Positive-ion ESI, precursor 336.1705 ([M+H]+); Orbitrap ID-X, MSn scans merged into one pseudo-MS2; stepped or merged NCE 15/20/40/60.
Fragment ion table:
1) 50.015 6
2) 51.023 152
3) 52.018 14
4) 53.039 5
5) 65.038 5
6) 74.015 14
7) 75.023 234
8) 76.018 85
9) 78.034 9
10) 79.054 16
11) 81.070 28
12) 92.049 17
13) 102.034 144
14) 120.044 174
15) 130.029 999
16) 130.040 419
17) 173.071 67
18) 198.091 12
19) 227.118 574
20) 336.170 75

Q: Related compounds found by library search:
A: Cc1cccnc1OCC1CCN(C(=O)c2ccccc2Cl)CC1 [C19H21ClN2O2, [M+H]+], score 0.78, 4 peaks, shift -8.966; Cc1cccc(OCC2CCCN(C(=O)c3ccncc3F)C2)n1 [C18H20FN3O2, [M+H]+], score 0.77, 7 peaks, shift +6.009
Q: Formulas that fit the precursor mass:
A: C12H22F5N3O2 (0.0 ppm), C20H21N3O2 (-0.5 ppm), C15H21F4N3O (+3.4 ppm); 19 CHNOPSFCl formulas within 5 ppm
Q: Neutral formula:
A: C20H21N3O2
Q: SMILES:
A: Cc1cccc(OCC2CCCN(C(=O)c3cccc(C#N)c3)C2)n1
